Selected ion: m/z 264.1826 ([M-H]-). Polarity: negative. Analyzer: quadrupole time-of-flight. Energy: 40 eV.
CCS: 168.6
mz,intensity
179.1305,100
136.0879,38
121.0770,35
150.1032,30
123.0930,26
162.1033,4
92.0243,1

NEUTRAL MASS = 265.1903
FORMULA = C13H23N5O
FRAGMENTS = 179.1305 C9H15N4-; 136.0879 C7H10N3-; 121.0770 C7H9N2-
SMILES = C(=O)(NCCNc1ccnc(C(C)C)n1)NC(C)C
